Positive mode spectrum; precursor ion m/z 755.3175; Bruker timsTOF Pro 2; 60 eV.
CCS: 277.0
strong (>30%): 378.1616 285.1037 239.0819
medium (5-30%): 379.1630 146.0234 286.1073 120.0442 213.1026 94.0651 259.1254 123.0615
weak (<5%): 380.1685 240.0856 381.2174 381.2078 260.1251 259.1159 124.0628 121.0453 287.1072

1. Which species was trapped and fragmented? [2M+H]+
2. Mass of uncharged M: 377.1540
3. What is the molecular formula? C22H20FN3O2
4. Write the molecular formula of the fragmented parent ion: C44H41F2N6O4+
5. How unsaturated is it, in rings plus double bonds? 14
6. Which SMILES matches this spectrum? O=C(Nc1ccccc1)Nc1ccc(C(=O)NCCc2ccccc2F)cc1
